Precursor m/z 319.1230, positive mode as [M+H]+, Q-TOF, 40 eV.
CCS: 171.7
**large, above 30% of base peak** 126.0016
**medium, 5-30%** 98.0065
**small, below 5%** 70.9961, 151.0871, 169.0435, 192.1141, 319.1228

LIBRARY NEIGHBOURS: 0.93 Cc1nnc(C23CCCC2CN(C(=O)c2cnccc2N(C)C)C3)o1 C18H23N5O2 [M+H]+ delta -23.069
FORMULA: C15H18N4O2S
SMILES: s1cnc(C)c1C(=O)N1CCN(c2cc(OC)ccn2)CC1
NAME: 1-(4-methoxypyridin-2-yl)-4-(4-methyl-1,3-thiazole-5-carbonyl)piperazine
